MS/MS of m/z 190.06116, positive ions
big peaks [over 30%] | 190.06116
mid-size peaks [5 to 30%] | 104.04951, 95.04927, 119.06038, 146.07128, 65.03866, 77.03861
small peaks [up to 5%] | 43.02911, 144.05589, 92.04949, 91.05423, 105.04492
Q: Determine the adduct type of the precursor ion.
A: [M+H]+
Q: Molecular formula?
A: C9H7N3O2
Q: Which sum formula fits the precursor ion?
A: C9H8N3O2+
Q: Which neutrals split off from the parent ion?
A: CO2 (carbon dioxide) to 146.07128; CH2O2 (formic acid (or H2O + CO)) to 144.05589
Q: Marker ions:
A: 77.03861 = phenyl
Q: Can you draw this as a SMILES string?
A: OC(=O)c1ccc(-c2ncn[nH]2)cc1
Q: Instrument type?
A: Orbitrap ID-X
Q: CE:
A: merged NCE 20/45/60
